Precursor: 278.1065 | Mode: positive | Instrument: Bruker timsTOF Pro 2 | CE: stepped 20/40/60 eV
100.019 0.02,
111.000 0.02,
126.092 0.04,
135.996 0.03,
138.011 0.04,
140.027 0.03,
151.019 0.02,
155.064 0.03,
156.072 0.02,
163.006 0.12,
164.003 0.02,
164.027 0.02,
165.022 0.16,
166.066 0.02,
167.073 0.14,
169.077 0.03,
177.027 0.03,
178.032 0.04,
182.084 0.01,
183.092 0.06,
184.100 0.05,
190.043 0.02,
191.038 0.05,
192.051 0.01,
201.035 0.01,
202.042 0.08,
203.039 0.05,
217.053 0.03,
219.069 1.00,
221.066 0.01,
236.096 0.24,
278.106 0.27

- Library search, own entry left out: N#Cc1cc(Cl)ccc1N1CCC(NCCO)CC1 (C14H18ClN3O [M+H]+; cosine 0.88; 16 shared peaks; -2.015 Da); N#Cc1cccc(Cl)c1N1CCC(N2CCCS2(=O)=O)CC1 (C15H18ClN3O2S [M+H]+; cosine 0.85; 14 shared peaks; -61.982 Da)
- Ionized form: [M+H]+
- Formula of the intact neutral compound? C14H16ClN3O
- What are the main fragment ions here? 236.096 C12H15ClN3+, 219.069 C12H12ClN2+, 167.073 C12H9N+, 165.022 C8H6ClN2+, 163.006 C8H4ClN2+
- What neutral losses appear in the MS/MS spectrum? C2H2O (ketene) to 236.096
- 2D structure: CC(=O)NC1CCN(c2ccc(Cl)cc2C#N)CC1
